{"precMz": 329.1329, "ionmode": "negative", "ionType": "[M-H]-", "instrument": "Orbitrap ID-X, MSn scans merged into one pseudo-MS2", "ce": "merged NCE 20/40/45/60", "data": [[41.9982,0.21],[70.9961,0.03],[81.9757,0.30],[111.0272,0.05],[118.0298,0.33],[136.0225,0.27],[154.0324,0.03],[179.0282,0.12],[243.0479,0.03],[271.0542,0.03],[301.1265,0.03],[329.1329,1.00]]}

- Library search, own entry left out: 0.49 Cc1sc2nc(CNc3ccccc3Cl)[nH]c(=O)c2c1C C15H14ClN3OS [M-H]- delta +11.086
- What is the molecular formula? C18H22N2O2S
- What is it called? N'-(3-butoxybenzylidene)-4,5-dimethyl-3-thiophenecarbohydrazide
- Elucidated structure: CCCCOc1cccc(C=NNC(=O)c2csc(C)c2C)c1
